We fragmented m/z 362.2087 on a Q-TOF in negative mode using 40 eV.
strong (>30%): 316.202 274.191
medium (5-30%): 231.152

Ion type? [M+HCOO]-
Which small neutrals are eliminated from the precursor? CH2O2 (formic acid from the adduct) to 316.202
Suggest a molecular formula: C18H27N3O2
2D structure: CC(=O)NCCNC(=O)CN1CCCCC1Cc1ccccc1
